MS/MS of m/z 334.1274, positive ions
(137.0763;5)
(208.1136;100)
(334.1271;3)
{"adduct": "[M+H]+", "neutral_mass": "333.1199", "candidate_formulas": "C10H22ClF2N5OS (-0.1 ppm), C18H20FNO2S (+0.7 ppm), C21H19NOS (+4.2 ppm), C11H17F2N7OS (+5.4 ppm); 60 CHNOPSFCl formulas within 10 ppm", "formula": "C18H20FNO2S", "fragments": "208.1136 C12H15FNO+, 137.0763 C9H10F+", "smiles": "CC(C)(C(=O)NCCS(=O)c1ccccc1)c1ccccc1F", "instrument": "Bruker timsTOF Pro 2", "collision_energy": "20 eV", "ccs": "175.5"}
